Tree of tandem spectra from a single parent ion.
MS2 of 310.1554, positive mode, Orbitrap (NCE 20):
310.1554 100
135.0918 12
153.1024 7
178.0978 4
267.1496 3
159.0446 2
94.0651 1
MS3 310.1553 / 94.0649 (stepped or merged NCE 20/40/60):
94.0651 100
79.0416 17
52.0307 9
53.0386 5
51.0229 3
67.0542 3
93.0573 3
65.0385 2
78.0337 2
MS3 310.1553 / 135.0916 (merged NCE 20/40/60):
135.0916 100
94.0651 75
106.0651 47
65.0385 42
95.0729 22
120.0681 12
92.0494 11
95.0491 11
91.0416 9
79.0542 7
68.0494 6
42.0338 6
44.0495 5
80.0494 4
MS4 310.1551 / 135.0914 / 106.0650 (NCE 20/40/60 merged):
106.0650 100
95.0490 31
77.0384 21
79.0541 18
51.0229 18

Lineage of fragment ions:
C18H20N3O2+, minus C12H12N2O2 gives C6H8N+
C18H20N3O2+, minus C10H9NO2 gives C8H11N2+, minus CH3N gives C7H8N+
adduct: [M+H]+
formula: C18H19N3O2
smiles: N(C)(C)c1cccc(CNC(=O)c2oc3ccccc3c2C)n1
